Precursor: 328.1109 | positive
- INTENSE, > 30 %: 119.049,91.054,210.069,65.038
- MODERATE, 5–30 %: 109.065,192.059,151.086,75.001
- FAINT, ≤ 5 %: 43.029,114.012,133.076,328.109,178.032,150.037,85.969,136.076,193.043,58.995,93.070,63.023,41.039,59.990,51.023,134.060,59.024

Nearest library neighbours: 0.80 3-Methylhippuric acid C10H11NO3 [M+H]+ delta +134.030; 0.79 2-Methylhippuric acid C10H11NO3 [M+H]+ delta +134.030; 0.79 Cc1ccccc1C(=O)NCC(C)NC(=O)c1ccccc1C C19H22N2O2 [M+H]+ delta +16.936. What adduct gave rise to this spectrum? [M+H]+. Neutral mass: 327.1041. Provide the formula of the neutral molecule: C17H17N3O2S. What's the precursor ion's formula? C17H18N3O2S+. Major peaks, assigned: 210.069 C9H12N3OS+, 192.059 C9H10N3S+, 151.086 C8H11N2O+, 119.049 C8H7O+, 91.054 C7H7+. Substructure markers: 91.054 = benzyl/tropylium. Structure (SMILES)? Cc1cccc(C(=O)NC(=S)NNC(=O)Cc2ccccc2)c1. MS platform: Orbitrap ID-X, MSn scans merged into one pseudo-MS2. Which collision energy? merged NCE 15/20/40/60.
